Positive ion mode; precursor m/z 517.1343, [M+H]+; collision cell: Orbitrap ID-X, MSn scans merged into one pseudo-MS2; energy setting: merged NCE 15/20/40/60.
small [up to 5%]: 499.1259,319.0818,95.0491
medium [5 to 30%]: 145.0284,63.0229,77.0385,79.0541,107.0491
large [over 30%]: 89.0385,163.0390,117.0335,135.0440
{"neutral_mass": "516.1268", "precursor_ion": "C25H25O12+", "fragments": "163.0390 C9H7O3+; 117.0335 C8H5O+; 89.0385 C7H5+", "diagnostic_ions": "163.0390 = caffeoyl acylium; 77.0385 = phenyl", "formula": "C25H24O12", "rdbe": "14", "class": "Organooxygen compounds / Alcohols and polyols", "np_class": "Shikimates and Phenylpropanoids; Phenylpropanoids (C6-C3)", "groups": "carboxylic acid, ester, phenol, alcohol, benzene ring", "smiles": "O=C(C=Cc1ccc(O)c(O)c1)OC1CC(O)(C(=O)O)CC(O)C1OC(=O)C=Cc1ccc(O)c(O)c1"}
